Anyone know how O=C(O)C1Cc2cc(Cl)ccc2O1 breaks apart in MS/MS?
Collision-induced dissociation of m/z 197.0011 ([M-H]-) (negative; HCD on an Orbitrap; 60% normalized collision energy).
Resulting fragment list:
# Big peaks
67.0189; 153.0116
# Mid-size peaks
65.0032; 89.0398; 117.0349
